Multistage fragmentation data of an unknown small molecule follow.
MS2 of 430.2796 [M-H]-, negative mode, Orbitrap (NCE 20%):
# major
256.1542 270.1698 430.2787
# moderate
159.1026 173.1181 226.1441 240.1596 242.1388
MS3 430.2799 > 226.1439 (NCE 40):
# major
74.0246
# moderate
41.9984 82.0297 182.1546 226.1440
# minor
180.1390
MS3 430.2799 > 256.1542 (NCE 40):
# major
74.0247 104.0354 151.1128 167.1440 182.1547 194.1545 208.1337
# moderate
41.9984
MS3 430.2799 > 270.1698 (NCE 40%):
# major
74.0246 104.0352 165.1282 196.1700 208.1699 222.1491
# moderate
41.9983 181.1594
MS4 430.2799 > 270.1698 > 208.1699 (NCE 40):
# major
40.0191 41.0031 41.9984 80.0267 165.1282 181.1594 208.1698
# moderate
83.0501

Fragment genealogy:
C22H40NO7- -(C10H20O4)-> C12H20NO3-
C22H40NO7- -(C9H18O3)-> C13H22NO4-
C22H40NO7- -(C8H16O3)-> C14H24NO4- -(CH2O3)-> C13H22NO-
FORMULA: C22H41NO7
CLASS: Organic acids and derivatives > Carboxylic acids and derivatives > Amino acids, peptides, and analogues
SMILES: C(C(=O)OC(CCCCC(C)C)CC(=O)NC(CO)C(=O)O)C(O)CCC(C)CC
